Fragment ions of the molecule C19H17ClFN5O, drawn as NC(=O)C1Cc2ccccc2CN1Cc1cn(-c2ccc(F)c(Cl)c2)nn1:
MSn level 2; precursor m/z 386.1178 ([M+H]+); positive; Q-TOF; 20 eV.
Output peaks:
| ProductMz | I(rel) | label |
| --- | --- | --- |
| 386.1189 | 22 | C19H18ClFN5O+ |
| 358.1128 | 13 |  |
| 341.0968 | 100 | C18H15ClFN4+ |
| 313.0912 | 28 |  |
| 182.0176 | 16 |  |
| 177.1032 | 9 |  |
| 170.0972 | 4 |  |
| 132.0816 | 14 |  |
CCS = 193.3
